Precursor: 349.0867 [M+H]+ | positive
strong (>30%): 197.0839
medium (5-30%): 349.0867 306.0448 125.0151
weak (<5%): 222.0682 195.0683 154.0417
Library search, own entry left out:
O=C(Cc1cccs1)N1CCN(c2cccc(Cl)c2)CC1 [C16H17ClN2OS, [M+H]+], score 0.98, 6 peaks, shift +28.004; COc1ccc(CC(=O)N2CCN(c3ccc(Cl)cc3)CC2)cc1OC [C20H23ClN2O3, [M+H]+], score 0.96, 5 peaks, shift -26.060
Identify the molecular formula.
C18H18Cl2N2O
Molecular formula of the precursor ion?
C18H19Cl2N2O+
Main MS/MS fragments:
306.0448 C16H14Cl2NO+, 222.0682 C12H13ClNO+, 197.0839 C10H14ClN2+, 154.0417 C8H9ClN+, 125.0151 C7H6Cl+
Precursor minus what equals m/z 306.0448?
C2H5N
Annotated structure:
O=C(Cc1ccc(Cl)cc1)N1CCN(c2ccc(Cl)cc2)CC1
Compound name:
2-(4-chlorophenyl)-1-[4-(4-chlorophenyl)piperazin-1-yl]ethanone
MS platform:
Orbitrap ID-X
Energy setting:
30% (normalized)
